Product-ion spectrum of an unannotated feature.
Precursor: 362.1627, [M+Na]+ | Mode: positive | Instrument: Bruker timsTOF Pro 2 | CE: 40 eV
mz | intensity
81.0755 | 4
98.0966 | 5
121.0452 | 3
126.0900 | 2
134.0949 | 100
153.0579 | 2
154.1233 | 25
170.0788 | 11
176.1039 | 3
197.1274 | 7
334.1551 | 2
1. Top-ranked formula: C15H25N5O2S
2. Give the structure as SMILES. CC1CCCC(C)N1C(=O)CSc1nnnn1C1CCOCC1
